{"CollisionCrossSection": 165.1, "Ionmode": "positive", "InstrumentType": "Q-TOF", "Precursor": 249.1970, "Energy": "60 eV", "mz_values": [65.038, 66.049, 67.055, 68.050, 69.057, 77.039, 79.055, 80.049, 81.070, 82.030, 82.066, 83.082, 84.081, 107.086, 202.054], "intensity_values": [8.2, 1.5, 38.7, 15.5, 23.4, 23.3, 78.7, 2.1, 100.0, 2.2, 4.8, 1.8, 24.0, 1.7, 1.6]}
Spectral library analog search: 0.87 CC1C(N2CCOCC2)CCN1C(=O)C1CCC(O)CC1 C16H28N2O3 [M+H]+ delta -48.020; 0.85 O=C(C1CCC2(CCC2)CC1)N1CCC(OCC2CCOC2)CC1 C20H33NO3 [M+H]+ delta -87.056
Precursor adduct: [M+H-H2O]+
Neutral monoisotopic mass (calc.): 266.1994
Top-ranked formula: C15H26N2O2
Predicted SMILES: O=C(NCC(O)C1CC1)NC1CC1C1CCCCC1
